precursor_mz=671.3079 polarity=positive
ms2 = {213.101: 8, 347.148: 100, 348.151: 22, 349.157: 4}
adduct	[2M+Na]+
formula	C18H20N4O2
fragments	347.148 C18H20N4NaO2+; 213.101 C11H14N2NaO+
groups	amide; lactam; benzene ring; pyrazole
smiles	O=C(NCc1cccc(N2CCCC2=O)c1)c1cc(C2CC2)[nH]n1
name	5-cyclopropyl-N-{[3-(2-oxopyrrolidin-1-yl)phenyl]methyl}-1H-pyrazole-3-carboxamide
instrument	Bruker timsTOF Pro 2
collision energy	60 eV
ccs	250.9
